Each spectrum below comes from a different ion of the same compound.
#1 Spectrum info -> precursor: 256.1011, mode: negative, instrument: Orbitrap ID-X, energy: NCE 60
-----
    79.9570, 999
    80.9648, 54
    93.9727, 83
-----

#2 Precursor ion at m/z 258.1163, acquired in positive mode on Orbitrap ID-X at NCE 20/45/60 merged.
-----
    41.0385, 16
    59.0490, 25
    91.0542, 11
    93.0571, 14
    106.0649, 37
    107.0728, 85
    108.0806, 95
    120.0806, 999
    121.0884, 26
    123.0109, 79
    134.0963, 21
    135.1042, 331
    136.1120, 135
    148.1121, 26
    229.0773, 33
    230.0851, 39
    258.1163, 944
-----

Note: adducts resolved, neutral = 257.1084 from 256.1011 as [M-H]-, 257.1090 from 258.1163 as [M+H]+.
formula: C12H19NO3S
fragments: from the [M-H]- precursor, 93.9727 CH2O3S-; 80.9648 HO3S-; 79.9570 O3S-
class: Benzene and substituted derivatives / Toluenes
smiles: CCN(CCCS(=O)(=O)O)c1cccc(C)c1
